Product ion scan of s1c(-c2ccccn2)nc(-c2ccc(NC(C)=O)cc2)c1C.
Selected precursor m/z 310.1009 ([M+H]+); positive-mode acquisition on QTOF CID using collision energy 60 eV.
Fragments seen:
{"peaks": [[131.0732, 100], [130.0655, 90], [149.0298, 86], [103.0545, 11], [120.0810, 9], [213.0496, 8, "C12H9N2S+"], [162.0374, 7], [164.0530, 7], [147.0269, 7], [239.0643, 7, "C14H11N2S+"], [163.0442, 5], [122.0189, 5], [92.0497, 4, "C6H6N+"], [78.0339, 4, "C5H4N+"], [150.0138, 4], [117.0578, 3, "C8H7N+"], [122.0058, 3], [77.0388, 3, "C6H5+"]]}
